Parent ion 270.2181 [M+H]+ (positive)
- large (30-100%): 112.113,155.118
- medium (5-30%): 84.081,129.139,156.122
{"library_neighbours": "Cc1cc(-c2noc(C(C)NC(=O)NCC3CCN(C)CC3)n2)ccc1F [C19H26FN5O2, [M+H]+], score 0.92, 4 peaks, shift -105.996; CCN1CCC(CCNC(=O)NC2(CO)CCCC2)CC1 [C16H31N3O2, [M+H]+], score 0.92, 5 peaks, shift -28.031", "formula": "C14H27N3O2", "smiles": "COC1(CNC(=O)NC2CCC(N(C)C)C2)CCC1", "name": "1-[3-(dimethylamino)cyclopentyl]-3-[(1-methoxycyclobutyl)methyl]urea", "instrument": "Bruker timsTOF Pro 2", "collision_energy": "40 eV", "ccs": "166.2"}
